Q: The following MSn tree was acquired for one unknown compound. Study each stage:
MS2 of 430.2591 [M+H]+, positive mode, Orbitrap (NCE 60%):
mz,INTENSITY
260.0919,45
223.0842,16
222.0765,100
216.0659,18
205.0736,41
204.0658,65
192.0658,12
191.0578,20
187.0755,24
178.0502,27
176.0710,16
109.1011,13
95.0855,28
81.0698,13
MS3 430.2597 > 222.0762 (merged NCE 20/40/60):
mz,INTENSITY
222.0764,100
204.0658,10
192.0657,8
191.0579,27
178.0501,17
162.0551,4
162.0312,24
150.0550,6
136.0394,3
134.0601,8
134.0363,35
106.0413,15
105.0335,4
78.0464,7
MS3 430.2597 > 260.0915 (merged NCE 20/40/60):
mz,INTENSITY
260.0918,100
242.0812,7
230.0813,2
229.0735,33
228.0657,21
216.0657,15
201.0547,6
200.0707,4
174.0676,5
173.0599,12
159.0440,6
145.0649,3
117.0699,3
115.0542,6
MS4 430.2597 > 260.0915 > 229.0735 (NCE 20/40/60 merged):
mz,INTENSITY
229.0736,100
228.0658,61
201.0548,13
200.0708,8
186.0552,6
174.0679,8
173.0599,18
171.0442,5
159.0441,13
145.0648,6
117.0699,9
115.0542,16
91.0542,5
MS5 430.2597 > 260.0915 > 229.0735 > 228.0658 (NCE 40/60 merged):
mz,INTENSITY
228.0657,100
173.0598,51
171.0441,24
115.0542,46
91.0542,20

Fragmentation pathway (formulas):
C25H36NO5+ -(C14H24O)-> C11H12NO4+
C25H36NO5+ -(C11H22O)-> C14H14NO4+ -(CH3O)-> C13H11NO3+ -(H)-> C13H10NO3+
Anyone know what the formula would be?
C25H35NO5
Which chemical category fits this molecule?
Isoindoles and derivatives / Isoindolines
Deduced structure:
C1CC2(C)C(CCC(C)C23Cc2c(O)cc4c(c2O3)CN(CCO)C4=O)C(C)(C)C1O
Assigned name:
Stachybotramide
Which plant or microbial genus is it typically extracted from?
Stachybotrys
